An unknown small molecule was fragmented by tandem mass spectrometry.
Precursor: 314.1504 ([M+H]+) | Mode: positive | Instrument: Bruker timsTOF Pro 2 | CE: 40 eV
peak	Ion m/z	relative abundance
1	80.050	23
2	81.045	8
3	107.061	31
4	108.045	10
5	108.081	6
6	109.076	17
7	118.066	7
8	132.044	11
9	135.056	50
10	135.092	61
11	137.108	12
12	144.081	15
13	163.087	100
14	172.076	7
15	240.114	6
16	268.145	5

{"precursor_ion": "C17H20N3O3+", "fragments": "163.087 C9H11N2O+; 135.092 C8H11N2+; 135.056 C7H7N2O+", "formula": "C17H19N3O3", "rdbe": "10", "groups": "carboxylic acid, amide, benzene ring, pyrazole", "name": "2-[3-(3-cyclopropyl-1-ethyl-1H-pyrazole-4-amido)phenyl]acetic acid", "smiles": "CCn1cc(C(=O)Nc2cccc(CC(=O)O)c2)c(C2CC2)n1"}
